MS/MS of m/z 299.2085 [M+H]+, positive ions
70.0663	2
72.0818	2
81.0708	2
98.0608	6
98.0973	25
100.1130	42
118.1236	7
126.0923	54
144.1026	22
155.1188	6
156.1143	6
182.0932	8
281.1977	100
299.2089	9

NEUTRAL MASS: 298.2005
FORMULA: C14H26N4O3
PRECURSOR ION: C14H27N4O3+
SMILES: n1oc(C(C)(C)C)nc1CNC(=O)N(CC)CC(C)(C)O
INSTRUMENT: Bruker timsTOF Pro 2
COLLISION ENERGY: 20/40/60 eV combined
CCS: 175.5
